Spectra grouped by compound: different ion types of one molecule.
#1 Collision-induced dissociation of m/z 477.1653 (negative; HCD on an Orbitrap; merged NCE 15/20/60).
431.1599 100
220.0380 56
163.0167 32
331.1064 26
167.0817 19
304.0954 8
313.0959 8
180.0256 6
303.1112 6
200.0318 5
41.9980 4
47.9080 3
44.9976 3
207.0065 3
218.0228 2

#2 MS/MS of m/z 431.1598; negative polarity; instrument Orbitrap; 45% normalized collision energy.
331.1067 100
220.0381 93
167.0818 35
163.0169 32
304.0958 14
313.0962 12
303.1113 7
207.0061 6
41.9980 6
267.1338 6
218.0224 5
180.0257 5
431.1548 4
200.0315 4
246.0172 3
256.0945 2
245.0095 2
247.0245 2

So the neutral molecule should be 432.1671 from 477.1653 as [M+HCOO]-, 432.1671 from 431.1598 as [M-H]-.
formula: C20H24F4N2O4
fragments: from the [M+HCOO]- precursor, 431.1599 C20H23F4N2O4-, 41.9980 CNO-
smiles: CC(C)(C)OC(=O)N1CCC(C(=O)NCC(=O)c2ccc(F)c(C(F)(F)F)c2)CC1
